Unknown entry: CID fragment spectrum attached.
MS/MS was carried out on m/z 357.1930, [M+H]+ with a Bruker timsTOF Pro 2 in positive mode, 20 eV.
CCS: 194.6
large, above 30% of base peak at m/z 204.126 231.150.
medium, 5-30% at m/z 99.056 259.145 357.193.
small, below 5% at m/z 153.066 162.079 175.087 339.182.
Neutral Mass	356.1848
Precursor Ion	C19H25N4O3+
Formula	C19H24N4O3
Groups	amide; lactam; aniline nitrogen; benzene ring
Smiles	CCCN1C(=O)CCc2cc(NC(C)C(=O)Nc3cc(C)on3)ccc21
